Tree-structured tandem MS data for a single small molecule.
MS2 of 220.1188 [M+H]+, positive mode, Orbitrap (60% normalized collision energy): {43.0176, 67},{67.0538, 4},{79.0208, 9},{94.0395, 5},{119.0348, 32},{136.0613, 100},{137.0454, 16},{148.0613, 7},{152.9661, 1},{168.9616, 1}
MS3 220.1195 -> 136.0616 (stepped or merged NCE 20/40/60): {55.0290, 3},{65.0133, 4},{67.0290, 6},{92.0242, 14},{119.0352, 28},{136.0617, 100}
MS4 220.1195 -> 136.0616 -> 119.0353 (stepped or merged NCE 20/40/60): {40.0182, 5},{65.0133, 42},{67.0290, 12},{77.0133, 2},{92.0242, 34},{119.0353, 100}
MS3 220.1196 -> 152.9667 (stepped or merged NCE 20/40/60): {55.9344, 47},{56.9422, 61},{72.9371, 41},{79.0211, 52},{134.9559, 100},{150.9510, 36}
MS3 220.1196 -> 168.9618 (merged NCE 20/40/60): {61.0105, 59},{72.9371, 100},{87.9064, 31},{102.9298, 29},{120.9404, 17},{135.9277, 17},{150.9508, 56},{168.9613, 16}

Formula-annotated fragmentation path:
C10H14N5O+ -(C5H8O)-> C5H6N5+ -(H3N)-> C5H3N4+
1. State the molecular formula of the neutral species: C10H13N5O
2. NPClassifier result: Alkaloids; Pseudoalkaloids
3. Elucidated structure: CC(=CCNc1ncnc2nc[nH]c12)CO
4. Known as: trans-Zeatin
